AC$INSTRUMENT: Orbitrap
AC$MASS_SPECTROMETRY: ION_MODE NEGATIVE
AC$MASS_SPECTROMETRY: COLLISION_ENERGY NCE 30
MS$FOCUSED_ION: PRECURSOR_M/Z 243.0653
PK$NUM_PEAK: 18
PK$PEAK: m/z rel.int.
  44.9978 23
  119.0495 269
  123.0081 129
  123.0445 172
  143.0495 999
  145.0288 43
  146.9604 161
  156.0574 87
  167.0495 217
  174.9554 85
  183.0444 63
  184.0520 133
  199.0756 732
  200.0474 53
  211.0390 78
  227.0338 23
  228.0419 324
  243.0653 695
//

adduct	[M-H]-
candidate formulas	C8H13N4O3P (+0.2 ppm), C9H13ClN4O2 (-0.5 ppm), C9H12F4O3 (+1.3 ppm), C7H9FN6O3 (+2.3 ppm), C14H12O4 (-4.0 ppm); 11 CHNOPSFCl formulas within 5 ppm
formula	C14H12O4
fragments	228.0419 C13H8O4-; 211.0390 C13H7O3-; 199.0756 C13H11O2-; 184.0520 C12H8O2-; 167.0495 C12H7O-; 123.0445 C7H7O2-; 123.0081 C6H3O3-; 119.0495 C8H7O-
np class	Shikimates and Phenylpropanoids; Styrylpyrones
smiles	COc1cc(C=Cc2ccc(O)cc2)oc(=O)c1
name	6-[2-(4-Hydroxyphenyl)ethenyl]-4-methoxypyran-2-one
